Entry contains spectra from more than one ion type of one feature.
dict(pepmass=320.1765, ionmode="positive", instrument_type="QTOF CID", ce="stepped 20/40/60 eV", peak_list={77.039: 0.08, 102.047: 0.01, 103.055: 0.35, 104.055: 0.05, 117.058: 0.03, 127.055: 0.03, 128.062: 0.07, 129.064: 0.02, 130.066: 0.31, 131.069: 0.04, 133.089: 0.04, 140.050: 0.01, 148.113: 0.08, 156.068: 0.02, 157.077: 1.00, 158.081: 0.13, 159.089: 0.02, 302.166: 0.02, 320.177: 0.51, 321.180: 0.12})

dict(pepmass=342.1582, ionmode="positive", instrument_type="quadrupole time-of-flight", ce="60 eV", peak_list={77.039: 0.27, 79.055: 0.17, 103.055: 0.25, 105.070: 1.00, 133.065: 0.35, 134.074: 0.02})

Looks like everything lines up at 319.1692 from 320.1765 as [M+H]+; 319.1690 from 342.1582 as [M+Na]+ neutral.
1. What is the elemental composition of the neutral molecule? C20H21N3O
2. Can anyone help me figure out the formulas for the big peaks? from the [M+H]+ precursor, 157.077 C10H9N2+, 148.113 C10H14N+, 130.066 C9H8N+, 103.055 C8H7+, 77.039 C6H5+
3. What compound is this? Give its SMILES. CCc1cccc(C)c1NC(=O)Cn1cc(-c2ccccc2)cn1
